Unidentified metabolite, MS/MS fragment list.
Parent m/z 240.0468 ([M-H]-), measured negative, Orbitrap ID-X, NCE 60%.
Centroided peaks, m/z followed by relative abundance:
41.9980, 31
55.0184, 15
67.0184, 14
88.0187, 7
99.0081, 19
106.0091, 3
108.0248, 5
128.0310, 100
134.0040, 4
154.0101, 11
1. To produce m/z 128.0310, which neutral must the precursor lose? C5H4O3
2. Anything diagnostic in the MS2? 41.9980 = cyanate
3. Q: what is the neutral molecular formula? C11H9F2NO3
4. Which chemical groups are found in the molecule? carboxylic acid; lactam; benzene ring; aryl fluoride
5. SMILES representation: O=C(O)C1CC(=O)N(c2ccc(F)c(F)c2)C1
